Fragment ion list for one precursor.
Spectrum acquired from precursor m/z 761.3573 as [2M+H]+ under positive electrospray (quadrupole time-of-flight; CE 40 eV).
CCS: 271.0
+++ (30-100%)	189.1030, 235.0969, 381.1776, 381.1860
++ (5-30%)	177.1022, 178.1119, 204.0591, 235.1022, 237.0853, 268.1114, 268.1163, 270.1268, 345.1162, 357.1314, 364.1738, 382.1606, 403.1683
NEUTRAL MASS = 380.1736
FORMULA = C22H24N2O4
SMILES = CC1(C)Cc2cccc(OCC(=O)Nc3cccc(N4CCCC4=O)c3)c2O1
